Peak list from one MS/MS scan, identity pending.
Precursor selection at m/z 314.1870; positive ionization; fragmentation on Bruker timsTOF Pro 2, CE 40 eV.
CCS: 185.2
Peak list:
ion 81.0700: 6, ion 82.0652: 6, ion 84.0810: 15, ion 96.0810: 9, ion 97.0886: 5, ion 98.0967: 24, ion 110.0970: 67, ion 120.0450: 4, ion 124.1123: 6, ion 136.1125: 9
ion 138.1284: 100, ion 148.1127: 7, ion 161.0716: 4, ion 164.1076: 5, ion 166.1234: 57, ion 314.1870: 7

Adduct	[M+H]+
Neutral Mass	313.1790
Precursor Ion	C18H24N3O2+
Diagnostic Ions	84.0810 = tetrahydropyridinium (piperidine type)
Formula	C18H23N3O2
Rdbe	9
Smiles	COc1ccccc1-c1noc(C2CCC3CC(C)CN3C2)n1
